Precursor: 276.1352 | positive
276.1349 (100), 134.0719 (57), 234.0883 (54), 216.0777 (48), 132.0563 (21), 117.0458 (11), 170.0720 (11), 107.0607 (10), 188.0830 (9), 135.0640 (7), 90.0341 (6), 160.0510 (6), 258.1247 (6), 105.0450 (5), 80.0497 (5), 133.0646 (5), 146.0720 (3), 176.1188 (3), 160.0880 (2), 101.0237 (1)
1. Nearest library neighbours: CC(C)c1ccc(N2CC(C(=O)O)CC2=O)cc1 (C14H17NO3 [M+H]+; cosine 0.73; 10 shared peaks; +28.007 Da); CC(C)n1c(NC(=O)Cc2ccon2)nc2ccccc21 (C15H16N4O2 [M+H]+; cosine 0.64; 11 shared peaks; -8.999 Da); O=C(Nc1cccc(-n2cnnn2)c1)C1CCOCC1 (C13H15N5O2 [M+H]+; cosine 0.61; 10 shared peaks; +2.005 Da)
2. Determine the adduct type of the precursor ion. [M+H]+
3. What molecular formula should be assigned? C14H17N3O3
4. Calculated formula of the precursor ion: C14H18N3O3+
5. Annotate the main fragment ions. 234.0883 C11H12N3O3+, 216.0777 C11H10N3O2+, 134.0719 C7H8N3+, 132.0563 C7H6N3+, 117.0458 C7H5N2+
6. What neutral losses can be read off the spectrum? C3H6 (propene) to 234.0883
7. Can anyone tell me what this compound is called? 3-{[2-(propan-2-yl)-2H-indazol-6-yl]carbamoyl}propanoic acid
8. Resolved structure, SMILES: CC(C)n1cc2ccc(NC(=O)CCC(=O)O)cc2n1
9. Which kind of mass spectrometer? Bruker timsTOF Pro 2
10. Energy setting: 20/40/60 eV combined
11. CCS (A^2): 168.6
